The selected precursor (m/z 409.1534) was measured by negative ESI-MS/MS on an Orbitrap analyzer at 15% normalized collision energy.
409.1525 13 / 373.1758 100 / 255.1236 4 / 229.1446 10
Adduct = [M+Cl]-
Candidate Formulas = C16H22F4N6 (-0.6 ppm), C26H24F2 (-1.6 ppm), C15H29F3N2O3S (-2.9 ppm), C21H27FN2OS (+3.2 ppm), C21H22N6O (-4.0 ppm); 38 CHNOPSFCl formulas within 5 ppm
Formula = C21H22N6O
Smiles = CN1CCC(NC(=O)Nc2ccc(C#N)cc2)CC1c1nc2ccccc2[nH]1
Name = Glasdegib
